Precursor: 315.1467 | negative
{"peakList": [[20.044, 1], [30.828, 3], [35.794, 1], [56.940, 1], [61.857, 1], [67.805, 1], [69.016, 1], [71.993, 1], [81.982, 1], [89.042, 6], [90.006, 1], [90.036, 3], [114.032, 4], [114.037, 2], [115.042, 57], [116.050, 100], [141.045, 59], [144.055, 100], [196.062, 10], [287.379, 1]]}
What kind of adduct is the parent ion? [M-H]-
Candidate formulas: C16H20N4O3 (+1.4 ppm), C12H25FO8 (+2.0 ppm), C14H19F3N4O (+9.1 ppm); 37 CHNOPSFCl formulas within 10 ppm
Elemental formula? C16H20N4O3
Key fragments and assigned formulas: 144.055 C8H6N3-; 115.042 C5H7O3-; 90.036 C6H4N-
Write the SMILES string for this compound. CC(C)C(C)(CC(=O)O)NC(=O)c1ccc(-n2ccnn2)cc1
MS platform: Bruker timsTOF Pro 2
CE: 60 eV
Collision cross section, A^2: 181.2
